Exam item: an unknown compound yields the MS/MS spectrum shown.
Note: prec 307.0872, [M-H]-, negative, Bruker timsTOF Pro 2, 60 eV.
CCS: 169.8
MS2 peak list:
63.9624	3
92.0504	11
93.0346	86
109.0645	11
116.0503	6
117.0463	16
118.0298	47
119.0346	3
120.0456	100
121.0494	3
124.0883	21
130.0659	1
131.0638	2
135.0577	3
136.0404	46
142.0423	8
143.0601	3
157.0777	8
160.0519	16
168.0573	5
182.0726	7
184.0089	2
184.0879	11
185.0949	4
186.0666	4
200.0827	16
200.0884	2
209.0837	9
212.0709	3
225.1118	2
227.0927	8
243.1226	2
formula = C13H16N4O3S
smiles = c1cc(C(N)=O)ccc1S(=O)(=O)Nc1c(C)c(C)nn1C
